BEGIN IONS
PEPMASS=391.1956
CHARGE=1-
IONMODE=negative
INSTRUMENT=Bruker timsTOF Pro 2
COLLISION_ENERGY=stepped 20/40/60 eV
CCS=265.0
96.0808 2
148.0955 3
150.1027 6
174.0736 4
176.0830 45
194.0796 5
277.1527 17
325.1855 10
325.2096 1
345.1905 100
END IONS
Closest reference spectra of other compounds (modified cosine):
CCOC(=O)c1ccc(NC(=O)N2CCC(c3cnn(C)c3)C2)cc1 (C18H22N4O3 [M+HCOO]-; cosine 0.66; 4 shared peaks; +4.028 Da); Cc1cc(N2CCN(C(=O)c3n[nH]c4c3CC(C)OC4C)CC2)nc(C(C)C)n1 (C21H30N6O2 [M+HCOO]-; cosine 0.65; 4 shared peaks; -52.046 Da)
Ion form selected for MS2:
[M+HCOO]-
Molecular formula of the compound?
C16H25F3N4O
List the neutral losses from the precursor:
CH2O2 (formic acid from the adduct) to 345.1905
Structure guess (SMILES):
CC(C)(C)CC(NC(=O)N1CCCCC1c1cn[nH]c1)C(F)(F)F
